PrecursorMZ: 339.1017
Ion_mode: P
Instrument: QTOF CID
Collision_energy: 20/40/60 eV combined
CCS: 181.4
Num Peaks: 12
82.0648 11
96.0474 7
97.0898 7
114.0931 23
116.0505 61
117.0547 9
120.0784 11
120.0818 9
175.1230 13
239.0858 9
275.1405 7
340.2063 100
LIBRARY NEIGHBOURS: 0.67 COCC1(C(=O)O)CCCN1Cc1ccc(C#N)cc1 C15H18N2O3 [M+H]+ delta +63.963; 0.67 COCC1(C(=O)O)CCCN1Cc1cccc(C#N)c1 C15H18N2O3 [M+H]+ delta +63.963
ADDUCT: [M+H]+
NEUTRAL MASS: 338.0936
FORMULA: C15H18N2O5S
FRAGMENTS: 239.0858 C11H15N2O2S+; 116.0505 C8H6N+; 114.0931 C6H12NO+; 97.0898 C6H11N+; 82.0648 C5H8N+
SMILES: S(=O)(=O)(Cc1cccc(C#N)c1)N1CCCC1(COC)C(=O)O
